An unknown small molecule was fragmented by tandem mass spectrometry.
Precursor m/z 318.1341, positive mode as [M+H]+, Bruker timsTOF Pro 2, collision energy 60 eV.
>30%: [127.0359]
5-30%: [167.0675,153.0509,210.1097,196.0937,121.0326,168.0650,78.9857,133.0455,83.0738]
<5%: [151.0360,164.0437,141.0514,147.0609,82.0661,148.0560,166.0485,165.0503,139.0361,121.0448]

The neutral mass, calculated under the [M+H]+ assumption, is 318.1341 - 1.0073 = 317.1268 Da.
A 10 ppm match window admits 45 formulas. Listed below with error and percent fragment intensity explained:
C10H19N7O3S -0.6 ppm, 100%
C15H21F2NO2S +2.3 ppm, 100%
C10H17ClFN9 -3.5 ppm, 97%
C10H16FN7O4 +6.4 ppm, 97%
C15H18F3NO3 +9.3 ppm, 97%
Spectrum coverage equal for C15H21F2NO2S and C10H19N7O3S. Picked C15H21F2NO2S, +2.3 ppm, RDBE 5.
Working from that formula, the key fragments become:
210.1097 C12H14F2N+, loss of C3H8O2S
196.0937 C11H12F2N+, loss of C4H10O2S
167.0675 C10H9F2+, loss of C5H13NO2S
153.0509 C9H7F2+, loss of C6H15NO2S
151.0360 C9H5F2+, loss of C6H17NO2S
127.0359 C7H5F2+, loss of C8H17NO2S
121.0326 C4H9O2S+, loss of C11H13F2N
83.0738 C5H9N+, loss of C10H13F2O2S
78.9857 CH3O2S+, loss of C14H19F2N
Fragments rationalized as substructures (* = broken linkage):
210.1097 *CN1CCCC(c2cc(F)ccc2F)C1
196.0937 *N1CCCC(c2cc(F)ccc2F)C1
127.0359 *C(*)c1cc(F)ccc1F
121.0326 *CCCS(C)(=O)=O
Our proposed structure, CS(=O)(=O)CCCN1CCCC(c2cc(F)ccc2F)C1, matches the formula C15H21F2NO2S.
